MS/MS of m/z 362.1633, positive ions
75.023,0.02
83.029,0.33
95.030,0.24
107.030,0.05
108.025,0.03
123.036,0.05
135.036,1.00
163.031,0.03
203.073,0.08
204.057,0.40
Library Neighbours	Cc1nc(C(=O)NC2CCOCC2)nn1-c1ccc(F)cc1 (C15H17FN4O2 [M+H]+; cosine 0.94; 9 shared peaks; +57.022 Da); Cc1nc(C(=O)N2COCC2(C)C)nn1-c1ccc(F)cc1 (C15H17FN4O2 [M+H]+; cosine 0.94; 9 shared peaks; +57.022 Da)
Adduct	[M+H]+
Neutral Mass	361.1550
Formula	C17H20FN5O3
Precursor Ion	C17H21FN5O3+
Smiles	CCOC(=O)N1CCN(C(=O)c2nc(C)n(-c3ccc(F)cc3)n2)CC1
Name	ethyl 4-[1-(4-fluorophenyl)-5-methyl-1H-1,2,4-triazole-3-carbonyl]piperazine-1-carboxylate
Instrument	Bruker timsTOF Pro 2
Collision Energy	60 eV
Ccs	189.5
